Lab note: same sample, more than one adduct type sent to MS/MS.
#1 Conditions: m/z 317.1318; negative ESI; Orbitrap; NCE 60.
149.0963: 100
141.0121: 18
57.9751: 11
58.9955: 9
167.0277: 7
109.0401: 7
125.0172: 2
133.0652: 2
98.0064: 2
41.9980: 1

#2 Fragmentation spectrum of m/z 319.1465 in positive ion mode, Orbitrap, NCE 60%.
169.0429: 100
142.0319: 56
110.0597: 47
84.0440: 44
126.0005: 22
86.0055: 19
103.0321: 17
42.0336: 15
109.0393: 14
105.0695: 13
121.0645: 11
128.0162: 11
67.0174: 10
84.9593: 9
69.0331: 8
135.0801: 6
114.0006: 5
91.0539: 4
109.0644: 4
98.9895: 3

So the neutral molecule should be 318.1391 from 317.1318 as [M-H]-; 318.1392 from 319.1465 as [M+H]+.
1. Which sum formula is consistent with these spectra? C17H22N2O2S
2. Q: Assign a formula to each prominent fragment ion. from the [M-H]- precursor, 167.0277 C7H7N2OS-; 149.0963 C10H13O-; 141.0121 C5H5N2OS-; 109.0401 C5H5N2O-; 58.9955 C2H3S-
3. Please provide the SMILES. Cc1ccc(C(C)C)c(OCCSc2nc(=O)cc(C)[nH]2)c1
